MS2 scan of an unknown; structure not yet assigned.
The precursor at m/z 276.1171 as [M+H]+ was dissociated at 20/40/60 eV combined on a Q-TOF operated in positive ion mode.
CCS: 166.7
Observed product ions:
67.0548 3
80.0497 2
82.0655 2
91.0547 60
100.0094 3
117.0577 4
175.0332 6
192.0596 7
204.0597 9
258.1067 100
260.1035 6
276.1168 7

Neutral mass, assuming [M+H]+: 276.1171 - 1.0073 = 275.1098 Da.
Of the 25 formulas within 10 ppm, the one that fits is C14H17N3OS (+2.1 ppm, RDBE 8).
Peak-by-peak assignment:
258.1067 C14H16N3S+, loss of water (H2O)
204.0597 C10H10N3S+, loss of C4H8O
192.0596 C9H10N3S+, loss of C5H8O
175.0332 C9H7N2S+, loss of C5H11NO
91.0547 C7H7+, loss of C7H11N3OS; benzyl/tropylium
These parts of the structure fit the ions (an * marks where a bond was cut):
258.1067 *C(CNc1nnc(Cc2ccccc2)s1)C1CC1
204.0597 *CNc1nnc(Cc2ccccc2)s1
192.0596 *Nc1nnc(Cc2ccccc2)s1
175.0332 *c1nnc(Cc2ccccc2)s1
Result: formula C14H17N3OS, SMILES OC(CNc1nnc(Cc2ccccc2)s1)C1CC1
Can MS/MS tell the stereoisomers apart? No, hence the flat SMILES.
